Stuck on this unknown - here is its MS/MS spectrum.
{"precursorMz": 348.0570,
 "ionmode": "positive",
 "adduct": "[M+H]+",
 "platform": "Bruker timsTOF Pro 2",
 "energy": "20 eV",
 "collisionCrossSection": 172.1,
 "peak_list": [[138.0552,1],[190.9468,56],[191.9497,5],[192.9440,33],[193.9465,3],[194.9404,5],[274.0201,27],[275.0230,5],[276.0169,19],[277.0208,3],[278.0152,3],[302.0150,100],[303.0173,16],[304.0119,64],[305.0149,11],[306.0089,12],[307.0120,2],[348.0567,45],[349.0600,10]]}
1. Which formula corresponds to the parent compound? C15H16Cl2FNO3
2. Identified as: ethyl 1-(2,4-dichloro-5-fluorobenzoyl)piperidine-3-carboxylate
3. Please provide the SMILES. c1(Cl)cc(Cl)c(C(=O)N2CCCC(C(=O)OCC)C2)cc1F
